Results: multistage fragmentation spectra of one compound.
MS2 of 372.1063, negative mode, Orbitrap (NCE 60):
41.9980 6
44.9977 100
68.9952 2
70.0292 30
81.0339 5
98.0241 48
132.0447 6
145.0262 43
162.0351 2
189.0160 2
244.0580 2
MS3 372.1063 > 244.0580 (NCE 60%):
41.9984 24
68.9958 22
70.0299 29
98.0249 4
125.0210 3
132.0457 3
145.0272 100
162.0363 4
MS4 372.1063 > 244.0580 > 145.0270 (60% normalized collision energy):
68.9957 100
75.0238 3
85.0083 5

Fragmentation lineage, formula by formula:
C17H17F3NO5- -(C3H9FO4)-> C14H8F2NO-
Precursor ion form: [M+HCOO]-
Elemental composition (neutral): C16H16F3NO3
2D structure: CC(O)(CNC(=O)c1ccccc1C(F)(F)F)Cc1ccco1
